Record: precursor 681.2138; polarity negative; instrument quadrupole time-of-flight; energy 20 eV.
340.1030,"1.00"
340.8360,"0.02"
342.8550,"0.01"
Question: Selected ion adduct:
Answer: [2M-H]-
Question: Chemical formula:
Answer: C14H14F3N5O2
Question: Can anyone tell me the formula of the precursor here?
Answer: C28H27F6N10O4-
Question: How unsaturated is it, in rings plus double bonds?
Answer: 9
